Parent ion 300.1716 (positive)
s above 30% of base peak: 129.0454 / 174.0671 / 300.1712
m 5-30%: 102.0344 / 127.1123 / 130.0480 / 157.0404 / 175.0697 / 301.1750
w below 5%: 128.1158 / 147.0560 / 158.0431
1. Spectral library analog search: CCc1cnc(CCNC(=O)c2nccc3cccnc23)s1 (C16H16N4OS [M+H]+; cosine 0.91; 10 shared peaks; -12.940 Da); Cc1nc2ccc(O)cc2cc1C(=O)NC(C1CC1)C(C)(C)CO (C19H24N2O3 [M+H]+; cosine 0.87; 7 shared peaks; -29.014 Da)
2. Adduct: [M+H]+
3. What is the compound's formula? C17H21N3O2
4. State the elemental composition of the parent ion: C17H22N3O2+
5. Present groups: amide; pyridine
6. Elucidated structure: CC(C)(NC(=O)c1nccc2cccnc12)C1CCCCO1
7. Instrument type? Bruker timsTOF Pro 2
8. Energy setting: 20/40/60 eV combined
9. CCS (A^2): 168.8
